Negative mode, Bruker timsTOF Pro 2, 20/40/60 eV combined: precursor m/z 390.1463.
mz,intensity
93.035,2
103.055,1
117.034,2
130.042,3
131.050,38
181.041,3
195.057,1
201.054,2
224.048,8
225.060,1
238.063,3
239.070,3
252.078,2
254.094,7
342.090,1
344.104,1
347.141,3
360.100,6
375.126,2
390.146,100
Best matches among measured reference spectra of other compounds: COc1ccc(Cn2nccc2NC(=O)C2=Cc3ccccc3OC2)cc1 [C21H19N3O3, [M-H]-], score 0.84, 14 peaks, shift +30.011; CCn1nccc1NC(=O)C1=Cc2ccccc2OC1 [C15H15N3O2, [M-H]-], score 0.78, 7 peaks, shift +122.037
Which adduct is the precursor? [M-H]-
Deduce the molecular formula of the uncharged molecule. C22H21N3O4
Q: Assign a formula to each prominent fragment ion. 360.100 C20H14N3O4-; 254.094 C14H12N3O2-; 224.048 C12H6N3O2-; 181.041 C11H5N2O-; 131.050 C9H7O-
Please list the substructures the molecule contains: amide, methoxy, benzene ring, pyrazole
2D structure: COc1cccc(Cn2nccc2NC(=O)C2=Cc3ccccc3OC2)c1OC
